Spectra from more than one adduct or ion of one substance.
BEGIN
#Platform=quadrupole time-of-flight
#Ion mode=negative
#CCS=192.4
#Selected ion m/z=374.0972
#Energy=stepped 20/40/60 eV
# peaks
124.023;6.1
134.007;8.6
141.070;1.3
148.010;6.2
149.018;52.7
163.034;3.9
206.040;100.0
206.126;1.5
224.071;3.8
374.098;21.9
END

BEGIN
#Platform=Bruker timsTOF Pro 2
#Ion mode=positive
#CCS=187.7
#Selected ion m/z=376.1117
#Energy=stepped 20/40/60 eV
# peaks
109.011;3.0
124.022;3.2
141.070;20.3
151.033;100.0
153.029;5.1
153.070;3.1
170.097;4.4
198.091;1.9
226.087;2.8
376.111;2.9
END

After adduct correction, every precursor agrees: 375.1045 from 374.0972 as [M-H]-, 375.1044 from 376.1117 as [M+H]+.
formula	C21H17N3O2S
fragments	from the [M+H]+ precursor, 170.097 C12H12N+; 153.070 C12H9+; 151.033 C7H7N2S+; 141.070 C11H9+
smiles	c1ccc(CC(=O)NCC(=O)Nc2nc3ccccc3s2)c2ccccc12
name	N-{[(1,3-benzothiazol-2-yl)carbamoyl]methyl}-2-(naphthalen-1-yl)acetamide
